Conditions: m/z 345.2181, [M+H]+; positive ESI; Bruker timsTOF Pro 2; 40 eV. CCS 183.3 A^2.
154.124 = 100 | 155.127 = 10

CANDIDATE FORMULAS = C18H33O4P (-2.4 ppm), C20H28N2O3 (+2.4 ppm), C15H28F4N2O2 (+6.2 ppm), C15H26F2N6O (-8.1 ppm); 26 CHNOPSFCl formulas within 10 ppm
FORMULA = C20H28N2O3
PRECURSOR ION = C20H29N2O3+
FRAGMENTS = 154.124 C9H16NO+
SMILES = c1cccc(C2CN(C(=O)C3(N4CCOCC4)CCCC3)CCO2)c1
NAME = 4-[1-(morpholin-4-yl)cyclopentanecarbonyl]-2-phenylmorpholine
